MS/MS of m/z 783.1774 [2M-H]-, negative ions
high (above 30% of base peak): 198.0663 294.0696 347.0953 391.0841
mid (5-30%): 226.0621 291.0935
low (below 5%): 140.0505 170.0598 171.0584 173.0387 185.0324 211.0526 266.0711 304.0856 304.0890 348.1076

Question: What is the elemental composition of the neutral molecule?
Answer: C20H13FN4O4
Question: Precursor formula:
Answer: C40H25F2N8O8-
Question: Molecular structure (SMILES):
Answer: O=C1CCC2(C(=O)O)N1c1ccccc1-c1nc(=O)c(-c3ccc(F)cc3)nn12
Question: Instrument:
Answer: Bruker timsTOF Pro 2
Question: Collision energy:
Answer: 20/40/60 eV combined
Question: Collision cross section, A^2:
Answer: 267.4
